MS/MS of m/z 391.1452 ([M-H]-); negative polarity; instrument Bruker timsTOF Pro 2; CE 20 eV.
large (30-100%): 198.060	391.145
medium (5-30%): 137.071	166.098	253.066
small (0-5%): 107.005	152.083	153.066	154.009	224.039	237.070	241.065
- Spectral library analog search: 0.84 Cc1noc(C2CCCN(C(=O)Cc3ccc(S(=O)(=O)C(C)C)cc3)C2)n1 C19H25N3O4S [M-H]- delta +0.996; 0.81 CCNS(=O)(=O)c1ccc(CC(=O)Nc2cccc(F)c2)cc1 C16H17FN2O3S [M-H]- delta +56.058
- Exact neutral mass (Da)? 392.1518
- Candidate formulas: C17H22FN6O2P (-0.3 ppm), C18H24N4O4S (+1.7 ppm), C24H25O3P (-4.2 ppm), C14H26ClN6O3P (+8.2 ppm), C15H25ClF4N2O3 (+8.9 ppm); 130 CHNOPSFCl formulas within 10 ppm
- Assigned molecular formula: C18H24N4O4S
- Fragment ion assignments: 253.066 C11H13N2O3S-, 198.060 C9H12NO2S-, 166.098 C8H12N3O-
- SMILES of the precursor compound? CCNS(=O)(=O)c1ccc(CC(=O)N2CCCC(c3nc(C)no3)C2)cc1
